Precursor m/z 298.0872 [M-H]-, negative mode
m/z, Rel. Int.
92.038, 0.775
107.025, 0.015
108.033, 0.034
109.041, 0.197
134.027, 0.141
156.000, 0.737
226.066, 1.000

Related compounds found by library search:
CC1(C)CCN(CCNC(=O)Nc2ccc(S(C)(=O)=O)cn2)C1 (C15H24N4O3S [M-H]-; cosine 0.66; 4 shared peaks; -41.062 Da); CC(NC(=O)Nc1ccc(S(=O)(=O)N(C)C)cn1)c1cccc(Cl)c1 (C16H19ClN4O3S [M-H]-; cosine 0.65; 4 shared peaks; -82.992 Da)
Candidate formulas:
C10H11F2N7O2 (+0.8 ppm), C12H17N3O4S (+1.7 ppm), C9H15F6NO3 (-3.8 ppm), C15H13F4NO (+3.8 ppm); 44 CHNOPSFCl formulas within 10 ppm
Provide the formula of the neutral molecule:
C12H17N3O4S
Translate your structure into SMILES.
c1c(S(=O)(=O)N2CCCC2)ccnc1NCCC(=O)O
Instrument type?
Bruker timsTOF Pro 2
Which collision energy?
40 eV
CCS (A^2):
164.2
